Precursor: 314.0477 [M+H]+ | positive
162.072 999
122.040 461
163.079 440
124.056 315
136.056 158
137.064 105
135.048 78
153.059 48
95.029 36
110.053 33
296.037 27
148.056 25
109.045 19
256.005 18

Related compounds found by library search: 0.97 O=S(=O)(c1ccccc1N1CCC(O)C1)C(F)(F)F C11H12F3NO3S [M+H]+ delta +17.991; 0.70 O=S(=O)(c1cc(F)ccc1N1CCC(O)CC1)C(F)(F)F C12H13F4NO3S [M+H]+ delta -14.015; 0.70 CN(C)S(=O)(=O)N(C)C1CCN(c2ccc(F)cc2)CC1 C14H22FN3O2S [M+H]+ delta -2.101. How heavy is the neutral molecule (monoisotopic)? 313.0396. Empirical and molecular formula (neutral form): C11H11F4NO3S. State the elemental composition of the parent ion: C11H12F4NO3S+. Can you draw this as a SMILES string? O=S(=O)(c1cc(F)ccc1N1CCC(O)C1)C(F)(F)F. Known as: (3R)-1-(4-fluoro-2-trifluoromethanesulfonylphenyl)pyrrolidin-3-ol. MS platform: Bruker timsTOF Pro 2. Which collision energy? 40 eV. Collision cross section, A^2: 153.8.
